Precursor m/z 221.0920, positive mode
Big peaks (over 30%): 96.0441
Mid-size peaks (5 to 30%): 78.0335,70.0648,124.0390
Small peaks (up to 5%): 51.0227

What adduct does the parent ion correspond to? [M+H]+
So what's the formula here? C11H12N2O3
Fragmentation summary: 124.0390 C6H6NO2+; 96.0441 C5H6NO+; 78.0335 C5H4N+; 70.0648 C4H8N+
Report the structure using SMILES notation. O=C(O)C1CCCN1C(=O)c1ccccn1
Which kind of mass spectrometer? Orbitrap ID-X
CE: NCE 60
